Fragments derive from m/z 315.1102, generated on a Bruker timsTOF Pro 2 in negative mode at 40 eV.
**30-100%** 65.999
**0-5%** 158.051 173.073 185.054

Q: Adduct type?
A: [M-H]-
Q: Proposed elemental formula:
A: C15H16N4O4
Q: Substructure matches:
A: amide; lactam; methoxy; pyridine
Q: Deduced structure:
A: COc1cc(C(=O)NC2CC(=O)N(C)C2c2cccnc2)on1
